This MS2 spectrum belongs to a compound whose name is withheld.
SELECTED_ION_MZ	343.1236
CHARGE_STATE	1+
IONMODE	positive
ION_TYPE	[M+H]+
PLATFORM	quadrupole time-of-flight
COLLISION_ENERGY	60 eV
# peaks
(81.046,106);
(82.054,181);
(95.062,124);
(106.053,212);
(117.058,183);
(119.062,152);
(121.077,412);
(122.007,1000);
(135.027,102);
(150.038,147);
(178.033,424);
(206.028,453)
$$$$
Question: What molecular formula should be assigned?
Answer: C17H18N4O2S
Question: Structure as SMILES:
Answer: CC1Sc2ccc(C(=O)NC3CCc4nccn4C3)cc2NC1=O
